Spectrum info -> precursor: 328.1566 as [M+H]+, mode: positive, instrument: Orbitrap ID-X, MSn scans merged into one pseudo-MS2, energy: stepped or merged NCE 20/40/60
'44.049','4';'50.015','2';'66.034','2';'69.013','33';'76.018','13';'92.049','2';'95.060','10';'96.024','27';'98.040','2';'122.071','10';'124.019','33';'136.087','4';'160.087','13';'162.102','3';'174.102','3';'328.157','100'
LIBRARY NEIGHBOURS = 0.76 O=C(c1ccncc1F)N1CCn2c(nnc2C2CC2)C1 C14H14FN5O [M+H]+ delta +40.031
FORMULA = C17H18FN5O
PRECURSOR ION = C17H19FN5O+
SMILES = c1c(C)ncnc1N1CC2CN(C(=O)c3ccncc3F)CC2C1
